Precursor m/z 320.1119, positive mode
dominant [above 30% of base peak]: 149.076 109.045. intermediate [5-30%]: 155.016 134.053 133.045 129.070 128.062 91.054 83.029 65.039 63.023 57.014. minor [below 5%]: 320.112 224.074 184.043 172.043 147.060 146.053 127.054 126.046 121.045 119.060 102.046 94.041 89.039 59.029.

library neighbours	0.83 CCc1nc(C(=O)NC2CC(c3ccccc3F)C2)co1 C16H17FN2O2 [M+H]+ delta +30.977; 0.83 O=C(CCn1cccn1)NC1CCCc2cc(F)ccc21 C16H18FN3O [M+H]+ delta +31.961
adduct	[M+H]+
formula	C17H18FNO2S
diagnostic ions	109.045 = fluorobenzyl, 91.054 = benzyl/tropylium
smiles	Cc1ccc(S(=O)(=O)N2CCCC2c2ccc(F)cc2)cc1
name	Ro 67-7476
instrument	Orbitrap ID-X, MSn scans merged into one pseudo-MS2
collision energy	NCE 15/20/30/40/60 merged
